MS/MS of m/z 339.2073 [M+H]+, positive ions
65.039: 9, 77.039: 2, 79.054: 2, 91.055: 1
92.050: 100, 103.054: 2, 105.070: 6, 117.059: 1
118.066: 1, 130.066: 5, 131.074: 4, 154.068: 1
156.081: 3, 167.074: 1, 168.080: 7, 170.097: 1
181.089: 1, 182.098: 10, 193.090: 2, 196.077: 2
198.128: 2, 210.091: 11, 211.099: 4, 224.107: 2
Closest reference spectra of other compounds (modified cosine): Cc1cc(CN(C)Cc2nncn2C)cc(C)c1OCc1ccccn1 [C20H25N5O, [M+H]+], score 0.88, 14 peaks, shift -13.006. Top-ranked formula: C21H26N2O2. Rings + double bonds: 10. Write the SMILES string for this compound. Cc1cc(CN2CC3C(CO)C3C2)cc(C)c1OCc1ccccn1. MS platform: Bruker timsTOF Pro 2. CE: 60 eV. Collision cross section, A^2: 190.9.
